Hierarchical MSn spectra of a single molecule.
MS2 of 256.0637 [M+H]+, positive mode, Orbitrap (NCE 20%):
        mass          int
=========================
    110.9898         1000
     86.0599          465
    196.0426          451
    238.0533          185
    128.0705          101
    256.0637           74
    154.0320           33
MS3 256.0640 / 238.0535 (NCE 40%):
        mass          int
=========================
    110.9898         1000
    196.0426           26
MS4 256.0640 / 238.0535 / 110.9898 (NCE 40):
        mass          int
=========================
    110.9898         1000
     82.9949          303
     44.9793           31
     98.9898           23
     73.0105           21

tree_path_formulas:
C11H14NO4S+, minus H2O gives C11H12NO3S+, minus C6H9NO2 gives C5H3OS+
{"formula": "C11H13NO4S", "smiles": "O=C(O)CC1COCCN1C(=O)c1cccs1"}
